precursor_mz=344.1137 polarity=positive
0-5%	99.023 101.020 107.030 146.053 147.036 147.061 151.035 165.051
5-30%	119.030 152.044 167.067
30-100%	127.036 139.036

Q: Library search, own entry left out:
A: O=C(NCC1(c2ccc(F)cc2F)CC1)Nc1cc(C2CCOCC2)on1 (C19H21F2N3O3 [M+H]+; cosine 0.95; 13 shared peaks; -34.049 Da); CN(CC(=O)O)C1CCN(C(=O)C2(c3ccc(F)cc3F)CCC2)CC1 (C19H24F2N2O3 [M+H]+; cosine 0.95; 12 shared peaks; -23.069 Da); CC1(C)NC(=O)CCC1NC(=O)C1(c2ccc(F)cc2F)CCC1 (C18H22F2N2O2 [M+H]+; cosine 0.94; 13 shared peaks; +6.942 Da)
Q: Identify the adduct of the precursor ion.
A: [M+H]+
Q: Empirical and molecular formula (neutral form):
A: C16H19F2NO3S
Q: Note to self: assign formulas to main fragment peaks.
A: 139.036 C8H5F2+, 127.036 C7H5F2+, 119.030 C8H4F+
Q: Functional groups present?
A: amide; sulfone; benzene ring; aryl fluoride
Q: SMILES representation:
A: CC1C(NC(=O)C2(c3ccc(F)cc3F)CCC2)CCS1(=O)=O
Q: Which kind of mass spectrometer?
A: Bruker timsTOF Pro 2
Q: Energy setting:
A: 60 eV
